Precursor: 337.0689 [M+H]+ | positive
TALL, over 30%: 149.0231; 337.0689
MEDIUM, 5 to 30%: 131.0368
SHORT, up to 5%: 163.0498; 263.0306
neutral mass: 336.0625
candidate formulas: C15H14ClFN4S (+1.3 ppm), C9H18FO10P (-1.6 ppm), C15H13F5OS (+2.7 ppm), C14H13ClN4O4 (-2.7 ppm); 56 CHNOPSFCl formulas within 5 ppm
formula: C14H13ClN4O4
smiles: Cc1nn(C)c(C(=O)NNC(=O)c2ccc3c(c2)OCO3)c1Cl
instrument: Orbitrap ID-X
collision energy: 20% (normalized)
